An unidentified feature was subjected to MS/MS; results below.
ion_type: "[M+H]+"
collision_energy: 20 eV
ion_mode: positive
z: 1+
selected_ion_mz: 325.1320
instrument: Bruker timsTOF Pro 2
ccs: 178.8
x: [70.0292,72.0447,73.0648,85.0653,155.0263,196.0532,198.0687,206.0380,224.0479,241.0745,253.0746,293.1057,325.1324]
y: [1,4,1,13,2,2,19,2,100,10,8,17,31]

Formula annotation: C16H21ClN2O3
Output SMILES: COC1(C)CC1NC(=O)N1CCOC(c2cccc(Cl)c2)C1
